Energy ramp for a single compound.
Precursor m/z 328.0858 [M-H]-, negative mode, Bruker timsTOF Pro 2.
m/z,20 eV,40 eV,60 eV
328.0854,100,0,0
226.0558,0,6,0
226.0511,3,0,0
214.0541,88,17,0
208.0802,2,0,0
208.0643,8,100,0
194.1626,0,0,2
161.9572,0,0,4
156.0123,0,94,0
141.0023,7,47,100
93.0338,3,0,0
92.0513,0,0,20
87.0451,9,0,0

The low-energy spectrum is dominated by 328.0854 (C14H18NO6S-), the high-energy spectrum by 141.0023 (C6H5O2S-).
Q: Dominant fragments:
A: 214.0541 C9H12NO3S-, 208.0643 C7H14NO4S-, 156.0123 C6H6NO2S-, 141.0023 C6H5O2S-, 92.0513 C6H6N-
Q: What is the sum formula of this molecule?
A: C14H19NO6S
Q: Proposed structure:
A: CC(COC1CCOC1)NS(=O)(=O)c1cccc(C(=O)O)c1
